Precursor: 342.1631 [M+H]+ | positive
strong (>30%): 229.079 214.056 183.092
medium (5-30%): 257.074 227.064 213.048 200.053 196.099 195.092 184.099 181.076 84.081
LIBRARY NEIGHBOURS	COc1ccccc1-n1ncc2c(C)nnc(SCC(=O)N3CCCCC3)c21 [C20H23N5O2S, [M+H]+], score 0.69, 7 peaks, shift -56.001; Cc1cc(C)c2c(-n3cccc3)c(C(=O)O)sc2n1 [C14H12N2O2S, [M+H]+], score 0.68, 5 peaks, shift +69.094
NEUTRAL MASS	341.1562
CANDIDATE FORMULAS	C19H23N3OS (-1.1 ppm), C13H22F3N3O4 (-1.2 ppm), C11H22ClF2N7O (+4.6 ppm); 19 CHNOPSFCl formulas within 5 ppm
FORMULA	C19H23N3OS
PRECURSOR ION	C19H24N3OS+
FRAGMENTS	257.074 C14H13N2OS+, 229.079 C13H13N2S+, 227.064 C13H11N2S+, 214.056 C12H10N2S+, 213.048 C12H9N2S+, 184.099 C12H12N2+, 183.092 C12H11N2+, 84.081 C5H10N+
DIAGNOSTIC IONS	84.081 = tetrahydropyridinium (piperidine type)
SMILES	Cc1ccc(-c2ccc(SCC(=O)N3CCCCC3)nn2)c(C)c1
INSTRUMENT	Orbitrap ID-X
COLLISION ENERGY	NCE 60%
